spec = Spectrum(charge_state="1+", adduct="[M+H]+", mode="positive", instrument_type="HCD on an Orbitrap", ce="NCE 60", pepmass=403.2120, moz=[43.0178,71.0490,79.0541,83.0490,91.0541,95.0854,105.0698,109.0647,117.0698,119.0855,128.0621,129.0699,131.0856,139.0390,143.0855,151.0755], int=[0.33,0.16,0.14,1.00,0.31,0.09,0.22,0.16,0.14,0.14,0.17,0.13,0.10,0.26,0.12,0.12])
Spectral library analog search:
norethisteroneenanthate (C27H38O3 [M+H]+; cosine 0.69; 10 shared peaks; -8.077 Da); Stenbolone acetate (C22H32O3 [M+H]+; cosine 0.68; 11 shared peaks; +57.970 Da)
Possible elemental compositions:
C23H30O6 (+1.2 ppm), C17H36Cl2N2O4 (-1.2 ppm), C22H25F3N4 (+4.0 ppm); 48 CHNOPSFCl formulas within 5 ppm
What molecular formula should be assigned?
C23H30O6
rdbe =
9
NP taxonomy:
Polyketides > Linear polyketides
Structural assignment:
COc1cc(C=CC=CC=CC(C)=CC2(C)OC(C)C(C)(O)C2O)oc(=O)c1C
What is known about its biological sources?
Aspergillus terreus
